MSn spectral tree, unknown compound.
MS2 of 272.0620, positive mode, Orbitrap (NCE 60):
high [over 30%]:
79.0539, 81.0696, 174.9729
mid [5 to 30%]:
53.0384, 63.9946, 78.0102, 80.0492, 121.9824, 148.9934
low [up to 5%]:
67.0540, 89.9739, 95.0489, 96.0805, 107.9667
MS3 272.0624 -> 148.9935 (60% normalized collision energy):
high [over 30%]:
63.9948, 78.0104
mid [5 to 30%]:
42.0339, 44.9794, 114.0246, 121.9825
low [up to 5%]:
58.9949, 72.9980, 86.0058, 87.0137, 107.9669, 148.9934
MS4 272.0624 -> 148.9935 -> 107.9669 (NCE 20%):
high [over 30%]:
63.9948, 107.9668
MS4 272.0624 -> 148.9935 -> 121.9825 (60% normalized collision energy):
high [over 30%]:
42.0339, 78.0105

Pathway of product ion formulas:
C11H15ClN3OS+ -(C7H9NO)-> C4H6ClN2S+ -(C2H3N)-> C2H3ClNS+
C11H15ClN3OS+ -(C7H9NO)-> C4H6ClN2S+ -(CHN)-> C3H5ClNS+
What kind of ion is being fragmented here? [M+H]+. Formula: C11H14ClN3OS. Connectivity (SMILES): C(=O)(Nc1snc(C)c1Cl)N1CC2CCCC21.
